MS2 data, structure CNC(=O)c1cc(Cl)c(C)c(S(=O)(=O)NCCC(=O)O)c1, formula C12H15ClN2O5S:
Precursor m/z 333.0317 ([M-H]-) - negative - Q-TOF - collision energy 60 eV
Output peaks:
mz;Abundance;annotation
77.965;221;NO2S-
79.981;999;H2NO2S-
104.051;109;
140.004;156;
168.012;193;C7H6NO2S-
170.968;159;C7H4ClOS-
182.015;82;
187.970;103;C7H5ClO2S-
